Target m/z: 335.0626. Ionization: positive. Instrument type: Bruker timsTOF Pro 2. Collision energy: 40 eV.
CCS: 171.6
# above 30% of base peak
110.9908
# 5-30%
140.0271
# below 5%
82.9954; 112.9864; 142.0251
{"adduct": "[M+H]+", "formula": "C16H15ClN2O2S", "smiles": "CN(C(=O)c1cccs1)C1CCN(c2ccccc2Cl)C1=O"}
